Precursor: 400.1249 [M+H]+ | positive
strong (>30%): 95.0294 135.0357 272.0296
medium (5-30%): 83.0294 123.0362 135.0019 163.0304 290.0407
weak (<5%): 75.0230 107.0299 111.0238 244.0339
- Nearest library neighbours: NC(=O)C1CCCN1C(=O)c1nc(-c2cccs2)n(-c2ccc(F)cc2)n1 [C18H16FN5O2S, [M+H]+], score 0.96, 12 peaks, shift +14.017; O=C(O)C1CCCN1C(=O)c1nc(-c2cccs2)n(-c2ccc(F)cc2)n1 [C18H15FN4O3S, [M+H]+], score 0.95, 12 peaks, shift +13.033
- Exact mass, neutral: 399.1165
- Neutral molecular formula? C19H18FN5O2S
- RDBE: 13
- Structure, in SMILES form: CNC(=O)C1CCCN1C(=O)c1nc(-c2cccs2)n(-c2ccc(F)cc2)n1
- Instrument: Bruker timsTOF Pro 2
- Which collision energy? 60 eV
- CCS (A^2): 193.4
